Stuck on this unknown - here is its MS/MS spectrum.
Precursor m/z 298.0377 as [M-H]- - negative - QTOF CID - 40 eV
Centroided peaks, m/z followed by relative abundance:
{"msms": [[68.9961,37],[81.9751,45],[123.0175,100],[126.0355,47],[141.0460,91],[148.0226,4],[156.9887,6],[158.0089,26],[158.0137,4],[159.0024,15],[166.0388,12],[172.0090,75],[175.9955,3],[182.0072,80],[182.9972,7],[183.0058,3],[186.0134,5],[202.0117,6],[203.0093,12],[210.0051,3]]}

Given [M-H]-, one obtains M = 298.0377 + 1.0073 = 299.0450 Da.
Of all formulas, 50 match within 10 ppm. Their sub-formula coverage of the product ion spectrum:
C11H8F3N5S -0.9 ppm, 99%
C13H9ClF3N3 +4.2 ppm, 95%
C8H9F4N5OS -4.7 ppm, 97%
C7H12Cl2FN7O -4.9 ppm, 92%
On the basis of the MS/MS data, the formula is C11H8F3N5S (-0.9 ppm; 9 rings and double bonds).
Product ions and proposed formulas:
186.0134 C9H4N3S-, loss of C2H3F3N2
182.9972 C3H2F3N4S-, loss of C8H5N
148.0226 C8H6NS-, loss of C3HF3N4
68.9961 CF3-, loss of C10H7N5S
Parts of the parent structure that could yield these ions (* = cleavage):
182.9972 *Sc1nnnn1CC(F)(F)F
148.0226 *SCc1ccc(C#N)cc1
68.9961 *C(F)(F)F
Confirmed: N#Cc1ccc(CSc2nnnn2CC(F)(F)F)cc1 (C11H8F3N5S).
